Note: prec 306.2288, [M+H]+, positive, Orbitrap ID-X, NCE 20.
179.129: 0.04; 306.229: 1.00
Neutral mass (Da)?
305.2216
Candidate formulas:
C16H27N5O (-0.1 ppm), C16H35NS2 (+1.4 ppm), C13H28FN5O2 (-3.9 ppm), C15H31NO5 (+4.3 ppm)
Formula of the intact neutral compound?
C16H27N5O
Assign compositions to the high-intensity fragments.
179.129 C9H15N4+
Detected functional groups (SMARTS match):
amide; tertiary amine; piperazine; imidazole
Annotation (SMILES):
Cn1ccnc1N1CCN(CC(=O)NC2CCCCC2)CC1
